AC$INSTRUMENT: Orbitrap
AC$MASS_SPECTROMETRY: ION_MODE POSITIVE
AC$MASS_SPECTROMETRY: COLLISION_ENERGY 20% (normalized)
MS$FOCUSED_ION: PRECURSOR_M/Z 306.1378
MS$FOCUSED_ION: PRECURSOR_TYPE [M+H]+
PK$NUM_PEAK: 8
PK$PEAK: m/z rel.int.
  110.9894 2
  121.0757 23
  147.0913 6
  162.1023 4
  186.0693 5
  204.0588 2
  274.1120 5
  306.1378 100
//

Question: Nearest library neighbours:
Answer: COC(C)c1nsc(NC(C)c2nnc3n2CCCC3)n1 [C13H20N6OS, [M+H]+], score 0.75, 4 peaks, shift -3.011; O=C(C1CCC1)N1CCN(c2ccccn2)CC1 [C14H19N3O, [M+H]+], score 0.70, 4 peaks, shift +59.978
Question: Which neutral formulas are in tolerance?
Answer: C13H21ClFN3O2 (-0.4 ppm), C14H19N5OS (-1.7 ppm), C9H19F4N5S (+2.6 ppm), C15H20N3O2P (+4.0 ppm); 14 CHNOPSFCl formulas within 5 ppm
Question: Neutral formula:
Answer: C14H19N5OS
Question: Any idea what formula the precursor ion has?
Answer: C14H20N5OS+
Question: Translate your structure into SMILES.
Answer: COCCc1nsc(N2CCN(c3ccccn3)CC2)n1
